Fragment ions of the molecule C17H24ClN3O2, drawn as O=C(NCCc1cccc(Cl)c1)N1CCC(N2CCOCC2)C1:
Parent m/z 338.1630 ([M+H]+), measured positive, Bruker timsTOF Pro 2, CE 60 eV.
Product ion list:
medium, 5-30% | 86.0609 [C4H8NO+] 98.0607 [C5H8NO+] 129.1029 [C6H13N2O+] 140.1077 [C8H14NO+]
strong, 30-100% | 100.0763 [C5H10NO+] 103.0552 [C8H7+] 112.0761 [C6H10NO+] 155.0823 [C7H11N2O2+]
